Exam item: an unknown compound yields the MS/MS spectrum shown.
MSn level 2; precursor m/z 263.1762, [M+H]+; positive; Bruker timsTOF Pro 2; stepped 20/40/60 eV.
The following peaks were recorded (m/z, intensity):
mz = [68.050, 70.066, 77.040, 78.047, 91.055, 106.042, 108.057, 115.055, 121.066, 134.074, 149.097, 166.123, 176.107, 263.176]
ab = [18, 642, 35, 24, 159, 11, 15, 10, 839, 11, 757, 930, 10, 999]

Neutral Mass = 262.1681
Fragments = 166.123 C10H16NO+; 149.097 C10H13O+; 121.066 C8H9O+; 91.055 C7H7+; 70.066 C4H8N+
Diagnostic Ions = 91.055 = benzyl/tropylium, 77.040 = phenyl, 70.066 = pyrrolinium (proline/pyrrolidine immonium)
Formula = C15H22N2O2
Rdbe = 6
Smiles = COc1cccc(CC(C)NC(=O)C2CCCN2)c1
Name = N-[1-(3-methoxyphenyl)propan-2-yl]pyrrolidine-2-carboxamide
